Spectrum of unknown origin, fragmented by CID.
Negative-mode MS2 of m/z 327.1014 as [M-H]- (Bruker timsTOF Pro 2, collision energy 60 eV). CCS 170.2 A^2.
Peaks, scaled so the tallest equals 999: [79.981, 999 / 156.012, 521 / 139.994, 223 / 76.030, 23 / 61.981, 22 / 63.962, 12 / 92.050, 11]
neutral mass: 328.1093
precursor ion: C14H19N2O5S-
fragments: 156.012 C6H6NO2S-, 139.994 C6H4O2S-, 79.981 H2NO2S-
formula: C14H20N2O5S
rdbe: 6
groups: carboxylic acid, amide, sulfonamide, benzene ring
smiles: CC(C)CN(CCC(=O)O)C(=O)c1ccc(S(N)(=O)=O)cc1
